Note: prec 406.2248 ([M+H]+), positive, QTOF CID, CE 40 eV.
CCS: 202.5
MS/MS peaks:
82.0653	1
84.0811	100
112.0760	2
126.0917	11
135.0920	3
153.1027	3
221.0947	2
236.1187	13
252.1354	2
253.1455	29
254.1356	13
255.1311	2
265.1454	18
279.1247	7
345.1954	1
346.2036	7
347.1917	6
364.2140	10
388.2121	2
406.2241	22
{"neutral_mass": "405.2165", "precursor_ion": "C23H28N5O2+", "fragments": "265.1454 C16H17N4+, 253.1455 C15H17N4+, 236.1187 C15H14N3+, 126.0917 C7H12NO+, 84.0811 C5H10N+", "formula": "C23H27N5O2", "rdbe": "13", "groups": "amide, benzene ring, pyrrolidine, pyrimidine", "smiles": "CC(=O)N1CCC(C)(C(=O)Nc2ncnc3c2c(C)c(C)n3-c2cccc(C)c2)C1"}
